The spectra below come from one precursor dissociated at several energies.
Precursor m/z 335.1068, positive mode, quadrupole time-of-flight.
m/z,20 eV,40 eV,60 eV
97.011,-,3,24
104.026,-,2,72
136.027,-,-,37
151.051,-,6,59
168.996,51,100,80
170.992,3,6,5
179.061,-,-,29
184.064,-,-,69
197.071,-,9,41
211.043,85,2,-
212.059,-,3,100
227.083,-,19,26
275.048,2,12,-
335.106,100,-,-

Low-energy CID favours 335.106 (C16H19N2O4S+), whereas high-energy CID favours 212.059 (C12H8N2O2+).
Anyone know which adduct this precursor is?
[M+H]+
Major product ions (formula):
275.048 C13H11N2O3S+; 227.083 C13H11N2O2+; 212.059 C12H8N2O2+; 211.043 C10H11O3S+; 197.071 C12H9N2O+; 179.061 C12H7N2+; 168.996 C7H5O3S+; 151.051 C7H7N2O2+
Molecular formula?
C16H18N2O4S
In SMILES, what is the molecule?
c1(NC(=O)c2ccccc2S(=O)(=O)CCC)ccc(OC)nc1
